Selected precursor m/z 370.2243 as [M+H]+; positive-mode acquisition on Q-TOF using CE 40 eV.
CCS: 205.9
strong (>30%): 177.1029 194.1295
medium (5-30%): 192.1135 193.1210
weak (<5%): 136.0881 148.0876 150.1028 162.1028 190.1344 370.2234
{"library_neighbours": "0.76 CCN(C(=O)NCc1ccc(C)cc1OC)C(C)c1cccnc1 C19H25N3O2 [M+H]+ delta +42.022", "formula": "C20H27N5O2", "smiles": "CN(C(=O)c1cc(C2CCCCC2)n[nH]1)c1ccc(N2CCOCC2)nc1"}
